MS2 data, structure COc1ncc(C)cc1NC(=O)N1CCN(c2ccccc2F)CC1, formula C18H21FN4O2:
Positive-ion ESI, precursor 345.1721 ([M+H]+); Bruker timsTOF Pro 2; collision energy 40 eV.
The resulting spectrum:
137.071	3	C7H9N2O+
138.072	10	C8H9FN+
150.043	48	C7H6N2O2+
165.067	100	C8H9N2O2+
181.114	7	C10H14FN2+
CCS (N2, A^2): 191.2
